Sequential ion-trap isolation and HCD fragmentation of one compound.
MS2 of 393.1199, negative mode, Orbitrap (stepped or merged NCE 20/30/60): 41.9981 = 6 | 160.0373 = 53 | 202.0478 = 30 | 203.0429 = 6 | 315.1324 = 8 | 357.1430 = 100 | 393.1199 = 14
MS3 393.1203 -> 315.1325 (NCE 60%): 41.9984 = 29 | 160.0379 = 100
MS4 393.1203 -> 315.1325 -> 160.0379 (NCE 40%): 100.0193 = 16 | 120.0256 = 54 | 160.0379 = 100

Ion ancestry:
C17H21ClF3N2O3- -(C2H3ClO)-> C15H18F3N2O2- -(C8H13NO2)-> C7H5F3N-
ADDUCT: [M+Cl]-
FORMULA: C17H21F3N2O3
SMILES: CC(=O)Nc1cc(C(=O)NC2CCC(CO)CC2)cc(C(F)(F)F)c1
